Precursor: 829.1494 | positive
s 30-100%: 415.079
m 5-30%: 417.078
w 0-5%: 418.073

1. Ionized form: [2M+H]+
2. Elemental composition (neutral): C20H18N2O4S2
3. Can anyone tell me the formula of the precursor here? C40H37N4O8S4+
4. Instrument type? Bruker timsTOF Pro 2
5. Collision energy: 20 eV
6. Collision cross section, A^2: 260.6
